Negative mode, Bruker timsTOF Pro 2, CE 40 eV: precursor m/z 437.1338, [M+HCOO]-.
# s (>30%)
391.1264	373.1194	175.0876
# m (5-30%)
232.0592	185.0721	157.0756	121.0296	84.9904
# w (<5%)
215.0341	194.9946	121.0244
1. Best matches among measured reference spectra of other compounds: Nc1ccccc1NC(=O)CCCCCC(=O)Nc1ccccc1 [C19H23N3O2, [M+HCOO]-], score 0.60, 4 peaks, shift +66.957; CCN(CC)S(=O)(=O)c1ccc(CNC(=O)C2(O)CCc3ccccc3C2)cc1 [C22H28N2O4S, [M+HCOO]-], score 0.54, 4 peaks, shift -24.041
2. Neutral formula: C20H19F3N2O3
3. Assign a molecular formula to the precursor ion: C21H20F3N2O5-
4. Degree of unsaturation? 11
5. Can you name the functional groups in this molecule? amide; benzene ring; trifluoromethyl
6. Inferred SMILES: NC(=O)c1cccc2c1CCCN2C(=O)CCc1ccc(OC(F)(F)F)cc1
7. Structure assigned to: 1-{3-[4-(trifluoromethoxy)phenyl]propanoyl}-1,2,3,4-tetrahydroquinoline-5-carboxamide
